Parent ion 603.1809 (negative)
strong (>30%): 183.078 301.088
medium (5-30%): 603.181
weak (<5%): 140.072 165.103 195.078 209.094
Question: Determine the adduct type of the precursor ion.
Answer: [2M-H]-
Question: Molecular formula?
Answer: C12H18N2O5S
Question: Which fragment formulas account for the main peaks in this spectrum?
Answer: 183.078 C8H11N2O3-; 140.072 C7H10NO2-
Question: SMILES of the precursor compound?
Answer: O=C(O)C1C2CCN(C(=O)N3CCS(=O)(=O)CC3)CC21
Question: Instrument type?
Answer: Bruker timsTOF Pro 2
Question: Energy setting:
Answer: 20/40/60 eV combined
Question: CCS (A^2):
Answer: 236.7
